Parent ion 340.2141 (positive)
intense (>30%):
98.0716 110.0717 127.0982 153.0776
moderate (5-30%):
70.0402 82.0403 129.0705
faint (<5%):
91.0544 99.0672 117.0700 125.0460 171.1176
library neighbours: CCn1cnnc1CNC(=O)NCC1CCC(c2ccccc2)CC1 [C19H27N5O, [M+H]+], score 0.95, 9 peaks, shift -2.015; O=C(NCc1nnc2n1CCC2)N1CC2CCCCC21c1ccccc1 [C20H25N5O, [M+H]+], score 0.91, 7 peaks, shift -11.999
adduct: [M+H]+
formula: C19H25N5O
rdbe: 10
smiles: CCn1cnnc1CNC(=O)N1CC2CCCCC21c1ccccc1
instrument: Bruker timsTOF Pro 2
collision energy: 40 eV
ccs: 179.0
